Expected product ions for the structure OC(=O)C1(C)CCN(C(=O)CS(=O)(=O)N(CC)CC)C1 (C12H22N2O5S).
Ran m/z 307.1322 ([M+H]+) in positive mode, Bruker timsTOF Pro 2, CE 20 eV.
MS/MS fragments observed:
mz: [74.097, 84.081, 170.081, 206.049, 216.033, 234.043, 261.127, 307.133]
I: [29, 6, 11, 14, 6, 100, 10, 23]
ion: ["C4H12N+", "C5H10N+", "C8H12NO3+", "C7H12NO4S+", "C8H10NO4S+", "C8H12NO5S+", "C11H21N2O3S+", "C12H23N2O5S+"]
